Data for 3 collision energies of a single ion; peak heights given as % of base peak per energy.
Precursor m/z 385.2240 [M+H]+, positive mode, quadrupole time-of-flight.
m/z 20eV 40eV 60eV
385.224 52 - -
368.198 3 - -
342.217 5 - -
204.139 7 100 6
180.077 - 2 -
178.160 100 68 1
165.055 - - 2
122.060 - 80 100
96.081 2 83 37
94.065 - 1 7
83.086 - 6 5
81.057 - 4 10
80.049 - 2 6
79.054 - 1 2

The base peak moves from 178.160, C12H20N+, at the lowest energy to 122.060, C7H8NO+, at the highest.
{"fragments": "204.139 C13H18NO+; 178.160 C12H20N+; 122.060 C7H8NO+; 96.081 C6H10N+", "formula": "C21H28N4O3", "smiles": "COc1ccc(NC(=O)c2cc(C)n(C3CCCCC3)c2C)cc1NC(N)=O"}
